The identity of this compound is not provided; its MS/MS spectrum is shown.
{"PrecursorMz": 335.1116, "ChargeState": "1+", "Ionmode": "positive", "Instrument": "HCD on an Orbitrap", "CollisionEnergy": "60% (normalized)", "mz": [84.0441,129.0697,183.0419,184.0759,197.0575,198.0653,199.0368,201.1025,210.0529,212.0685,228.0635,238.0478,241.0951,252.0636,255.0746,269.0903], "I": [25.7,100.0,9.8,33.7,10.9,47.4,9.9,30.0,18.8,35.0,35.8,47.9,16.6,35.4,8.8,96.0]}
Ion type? [M+H]+. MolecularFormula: C16H13F3N4O. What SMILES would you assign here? Cc1nn(C)c2c1C(c1ccc(C(F)(F)F)cc1)C(C#N)=C(N)O2. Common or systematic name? BQU57.
